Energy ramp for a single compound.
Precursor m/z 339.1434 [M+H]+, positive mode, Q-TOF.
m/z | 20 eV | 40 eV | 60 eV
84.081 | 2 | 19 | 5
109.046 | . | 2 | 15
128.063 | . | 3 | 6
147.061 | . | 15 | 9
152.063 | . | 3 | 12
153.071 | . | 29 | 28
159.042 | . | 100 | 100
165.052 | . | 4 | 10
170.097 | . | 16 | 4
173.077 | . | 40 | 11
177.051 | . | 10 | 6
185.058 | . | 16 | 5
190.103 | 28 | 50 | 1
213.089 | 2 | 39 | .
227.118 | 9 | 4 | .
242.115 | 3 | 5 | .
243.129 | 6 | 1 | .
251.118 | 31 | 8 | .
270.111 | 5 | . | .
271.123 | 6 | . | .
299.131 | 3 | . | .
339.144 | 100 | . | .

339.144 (C16H18F3N4O+) is most intense at low collision energy but is overtaken by 159.042 (C8H6F3+) at high collision energy.
Question: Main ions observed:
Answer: 213.089 C12H12F3+; 185.058 C10H8F3+; 177.051 C11H7F2+; 159.042 C8H6F3+; 84.081 C5H10N+
Question: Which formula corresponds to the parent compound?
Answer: C16H17F3N4O
Question: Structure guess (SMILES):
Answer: c1(C(F)(F)F)ccccc1C1CCCC1NC(=O)Cn1ccnn1
